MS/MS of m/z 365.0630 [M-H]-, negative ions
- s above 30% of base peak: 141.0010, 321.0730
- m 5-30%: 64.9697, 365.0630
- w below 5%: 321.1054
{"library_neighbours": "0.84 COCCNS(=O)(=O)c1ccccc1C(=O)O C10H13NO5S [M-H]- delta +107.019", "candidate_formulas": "C16H18N2O4S2 (-1.4 ppm), C16H13ClF2N4O2 (+2.1 ppm), C11H21F2O7PS (-3.0 ppm); 77 CHNOPSFCl formulas within 5 ppm", "formula": "C16H18N2O4S2", "groups": "carboxylic acid; tertiary amine; sulfonamide; benzene ring; piperazine; thiophene", "smiles": "O=C(O)c1sccc1CN1CCN(S(=O)(=O)c2ccccc2)CC1", "instrument": "Orbitrap ID-X", "collision_energy": "NCE 15"}
